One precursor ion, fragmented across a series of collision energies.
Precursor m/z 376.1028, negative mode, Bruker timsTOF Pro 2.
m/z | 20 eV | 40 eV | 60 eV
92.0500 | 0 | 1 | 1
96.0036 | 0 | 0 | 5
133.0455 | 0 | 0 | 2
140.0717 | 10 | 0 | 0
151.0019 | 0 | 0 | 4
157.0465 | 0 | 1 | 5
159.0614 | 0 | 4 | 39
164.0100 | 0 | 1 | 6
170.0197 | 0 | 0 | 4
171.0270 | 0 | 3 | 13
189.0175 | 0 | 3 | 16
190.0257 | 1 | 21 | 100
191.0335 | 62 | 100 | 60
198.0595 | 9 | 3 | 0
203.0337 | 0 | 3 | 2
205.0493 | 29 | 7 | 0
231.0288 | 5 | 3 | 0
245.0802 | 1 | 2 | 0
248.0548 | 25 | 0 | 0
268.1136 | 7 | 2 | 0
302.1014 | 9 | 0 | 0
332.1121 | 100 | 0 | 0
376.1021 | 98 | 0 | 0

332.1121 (C18H19FNO2S-) dominates at low energy and 190.0257 (C11H7FS-) at high energy.
1. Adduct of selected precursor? [M-H]-
2. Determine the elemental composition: C19H20FNO4S
3. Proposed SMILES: Cc1sc(C(=O)N(CC(=O)O)C2CCOCC2)cc1-c1ccc(F)cc1
